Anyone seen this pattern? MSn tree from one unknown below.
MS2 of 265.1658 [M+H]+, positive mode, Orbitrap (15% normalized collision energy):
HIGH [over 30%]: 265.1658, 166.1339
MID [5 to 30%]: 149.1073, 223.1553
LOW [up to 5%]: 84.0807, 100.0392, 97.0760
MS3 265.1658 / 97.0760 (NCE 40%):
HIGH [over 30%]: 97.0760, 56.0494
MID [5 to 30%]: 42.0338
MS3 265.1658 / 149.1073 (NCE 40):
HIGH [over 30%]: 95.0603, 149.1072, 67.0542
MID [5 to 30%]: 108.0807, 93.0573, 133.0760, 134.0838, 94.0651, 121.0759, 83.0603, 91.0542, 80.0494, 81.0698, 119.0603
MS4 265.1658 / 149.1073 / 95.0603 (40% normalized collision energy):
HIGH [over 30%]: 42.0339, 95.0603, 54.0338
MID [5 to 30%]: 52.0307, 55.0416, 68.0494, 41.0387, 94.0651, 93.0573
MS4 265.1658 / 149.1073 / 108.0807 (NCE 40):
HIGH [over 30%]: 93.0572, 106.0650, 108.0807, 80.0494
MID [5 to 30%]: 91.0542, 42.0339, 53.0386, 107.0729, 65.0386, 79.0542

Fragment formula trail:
C13H21N4O2+, minus C8H12N2O2 gives C5H9N2+
C13H21N4O2+, minus C4H8N2O2 gives C9H13N2+, minus C4H6 gives C5H7N2+
C13H21N4O2+, minus C4H8N2O2 gives C9H13N2+, minus C2H3N gives C7H10N+
{"formula": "C13H20N4O2", "smiles": "CC(=O)NCC(=O)N1CCCCC1c1ccnn1C"}
